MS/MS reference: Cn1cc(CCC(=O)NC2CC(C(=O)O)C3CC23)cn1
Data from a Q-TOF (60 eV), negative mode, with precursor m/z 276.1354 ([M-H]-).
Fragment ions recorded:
-----
* 65.016 0.03 C3HN2-
* 78.036 0.07 C5H4N-
* 80.052 0.10 C5H6N-
* 81.046 0.48 C4H5N2-
* 92.050 0.07 C6H6N-
* 94.028 0.03
* 94.031 0.06 C5H4NO-
* 94.067 0.13 C6H8N-
* 107.062 0.06 C6H7N2-
* 108.046 0.07 C6H6NO-
* 108.065 0.05
* 109.077 0.10 C6H9N2-
* 120.081 0.03 C8H10N-
* 135.056 0.03 C7H7N2O-
* 138.092 0.05 C8H12NO-
* 140.071 1.00 C7H10NO2-
-----
CCS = 160.9
